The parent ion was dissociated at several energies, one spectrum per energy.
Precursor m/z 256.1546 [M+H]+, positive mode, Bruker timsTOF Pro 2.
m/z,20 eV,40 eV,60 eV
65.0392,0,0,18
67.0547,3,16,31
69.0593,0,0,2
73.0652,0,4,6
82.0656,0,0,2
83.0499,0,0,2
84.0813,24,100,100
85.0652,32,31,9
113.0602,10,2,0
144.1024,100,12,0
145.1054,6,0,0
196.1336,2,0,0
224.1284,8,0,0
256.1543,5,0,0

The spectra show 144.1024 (C7H14NO2+) as the strongest signal at low energy, with 84.0813 (C5H10N+) taking its place at high energy.
What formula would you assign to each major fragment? 144.1024 C7H14NO2+; 85.0652 C5H9O+; 84.0813 C5H10N+; 67.0547 C5H7+; 65.0392 C5H5+. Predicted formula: C13H21NO4. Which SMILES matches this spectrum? O=C(OC)C(C)N(C(=O)C1CCOCC1)C1CC1.
